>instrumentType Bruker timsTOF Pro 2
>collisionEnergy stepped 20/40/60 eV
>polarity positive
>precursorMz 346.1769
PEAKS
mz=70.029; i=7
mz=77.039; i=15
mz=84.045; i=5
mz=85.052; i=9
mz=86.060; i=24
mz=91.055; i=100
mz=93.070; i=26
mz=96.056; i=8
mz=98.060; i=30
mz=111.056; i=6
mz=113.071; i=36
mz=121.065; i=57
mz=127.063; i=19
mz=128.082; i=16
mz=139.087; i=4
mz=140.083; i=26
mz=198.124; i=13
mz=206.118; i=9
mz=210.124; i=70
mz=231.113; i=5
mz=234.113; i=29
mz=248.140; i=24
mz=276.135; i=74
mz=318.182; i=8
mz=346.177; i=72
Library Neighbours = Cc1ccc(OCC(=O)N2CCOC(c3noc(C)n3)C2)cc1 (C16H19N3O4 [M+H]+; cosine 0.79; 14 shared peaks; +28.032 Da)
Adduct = [M+H]+
Neutral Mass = 345.1689
Formula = C18H23N3O4
Precursor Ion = C18H24N3O4+
Groups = amide; benzene ring; morpholine
Smiles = Cc1ccc(OCC(=O)N2CCOC(c3noc(C(C)C)n3)C2)cc1
